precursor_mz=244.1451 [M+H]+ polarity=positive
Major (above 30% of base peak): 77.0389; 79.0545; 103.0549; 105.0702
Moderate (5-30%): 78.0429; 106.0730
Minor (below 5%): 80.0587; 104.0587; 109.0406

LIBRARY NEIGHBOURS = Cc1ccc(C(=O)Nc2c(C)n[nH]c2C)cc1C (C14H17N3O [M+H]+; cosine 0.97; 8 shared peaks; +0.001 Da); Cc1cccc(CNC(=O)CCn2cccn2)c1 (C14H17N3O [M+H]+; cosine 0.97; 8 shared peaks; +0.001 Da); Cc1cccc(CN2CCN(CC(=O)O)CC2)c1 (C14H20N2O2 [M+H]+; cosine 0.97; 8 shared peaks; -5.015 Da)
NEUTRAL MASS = 243.1372
CANDIDATE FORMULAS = C14H17N3O (+2.7 ppm), C8H19F2N3O3 (-6.7 ppm), C9H17F4N3 (+8.1 ppm); 8 CHNOPSFCl formulas within 10 ppm
FORMULA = C14H17N3O
GROUPS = amide; benzene ring; pyrazole
SMILES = Cc1cc(C(=O)N(C)Cc2ccccc2C)[nH]n1
NAME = N,3-dimethyl-N-[(2-methylphenyl)methyl]-1H-pyrazole-5-carboxamide
INSTRUMENT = Bruker timsTOF Pro 2
COLLISION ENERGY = 60 eV
CCS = 154.4
